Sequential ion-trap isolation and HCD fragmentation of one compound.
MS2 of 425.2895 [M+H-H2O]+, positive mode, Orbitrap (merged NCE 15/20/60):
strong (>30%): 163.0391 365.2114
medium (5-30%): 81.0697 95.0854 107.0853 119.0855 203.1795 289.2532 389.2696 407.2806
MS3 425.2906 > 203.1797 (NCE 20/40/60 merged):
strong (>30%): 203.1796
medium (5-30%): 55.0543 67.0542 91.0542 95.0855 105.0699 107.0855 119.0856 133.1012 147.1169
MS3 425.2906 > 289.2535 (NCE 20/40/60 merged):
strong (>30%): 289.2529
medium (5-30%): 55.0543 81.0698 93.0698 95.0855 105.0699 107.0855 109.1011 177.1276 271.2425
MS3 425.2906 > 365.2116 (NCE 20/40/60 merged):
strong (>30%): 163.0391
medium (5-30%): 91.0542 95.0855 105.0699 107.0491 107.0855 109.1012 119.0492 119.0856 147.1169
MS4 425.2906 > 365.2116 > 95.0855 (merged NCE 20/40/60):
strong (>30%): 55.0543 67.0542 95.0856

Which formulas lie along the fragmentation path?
C24H41O6+ -(C9H18O6)-> C15H23+
C24H41O6+ -(C4H8O5)-> C20H33O+
C24H41O6+ -(H12O3)-> C24H29O3+ -(C17H18O3)-> C7H11+
Which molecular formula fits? C24H42O7
Annotated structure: CC(CCOC(=O)CCC(=O)O)CCC1(C)C(C)CCC2(C)C1CC(O)C(O)C2(C)O
